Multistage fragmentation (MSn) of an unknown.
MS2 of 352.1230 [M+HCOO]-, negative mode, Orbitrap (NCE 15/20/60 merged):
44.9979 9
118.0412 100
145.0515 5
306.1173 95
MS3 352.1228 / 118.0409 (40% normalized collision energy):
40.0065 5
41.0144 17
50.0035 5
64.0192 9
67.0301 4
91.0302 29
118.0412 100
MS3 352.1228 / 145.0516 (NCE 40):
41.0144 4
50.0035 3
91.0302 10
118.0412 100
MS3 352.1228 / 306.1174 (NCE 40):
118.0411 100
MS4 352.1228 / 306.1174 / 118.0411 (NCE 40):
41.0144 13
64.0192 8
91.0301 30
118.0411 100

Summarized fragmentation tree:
C15H16F2N5O3-, minus C8H11F2NO3 gives C7H5N4-
C15H16F2N5O3-, minus CH2O2 gives C14H14F2N5O-
Formula	C14H15F2N5O
Smiles	O=C(NC1CCC(F)(F)CC1)c1cccnc1-n1cncn1
